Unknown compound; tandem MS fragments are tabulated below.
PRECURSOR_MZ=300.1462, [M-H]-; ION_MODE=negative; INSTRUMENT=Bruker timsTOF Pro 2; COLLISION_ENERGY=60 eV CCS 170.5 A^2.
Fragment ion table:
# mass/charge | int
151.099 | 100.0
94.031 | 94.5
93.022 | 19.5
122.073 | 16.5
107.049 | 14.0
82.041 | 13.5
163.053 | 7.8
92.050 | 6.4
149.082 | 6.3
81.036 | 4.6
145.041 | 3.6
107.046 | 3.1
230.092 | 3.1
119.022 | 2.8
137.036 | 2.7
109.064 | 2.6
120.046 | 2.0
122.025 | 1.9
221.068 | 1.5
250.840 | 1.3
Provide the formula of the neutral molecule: C15H19N5O2. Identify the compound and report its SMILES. CCn1cnnc1C1CCN(C(=O)c2cccnc2O)CC1. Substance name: 3-[4-(4-ethyl-4H-1,2,4-triazol-3-yl)piperidine-1-carbonyl]pyridin-2-ol.
